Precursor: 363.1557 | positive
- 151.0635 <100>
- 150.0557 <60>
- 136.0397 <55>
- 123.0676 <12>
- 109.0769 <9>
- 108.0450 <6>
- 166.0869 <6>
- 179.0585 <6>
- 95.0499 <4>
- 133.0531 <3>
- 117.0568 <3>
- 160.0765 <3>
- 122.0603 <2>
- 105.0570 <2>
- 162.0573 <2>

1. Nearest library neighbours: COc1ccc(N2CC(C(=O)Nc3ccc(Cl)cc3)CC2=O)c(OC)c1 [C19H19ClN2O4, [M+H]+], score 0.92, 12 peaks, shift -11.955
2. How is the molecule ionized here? [M+H]+
3. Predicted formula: C18H22N2O6
4. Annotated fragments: 151.0635 C8H9NO2+; 150.0557 C8H8NO2+; 136.0397 C7H6NO2+; 123.0676 C7H9NO+; 109.0769 C6H9N2+
5. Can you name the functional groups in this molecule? carboxylic acid; amide; lactam; methoxy; benzene ring; pyrrolidine
6. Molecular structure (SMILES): COc1ccc(N2CC(C(=O)N3CCCC3C(=O)O)CC2=O)c(OC)c1
7. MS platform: Bruker timsTOF Pro 2
8. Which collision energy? 60 eV
9. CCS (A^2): 183.7
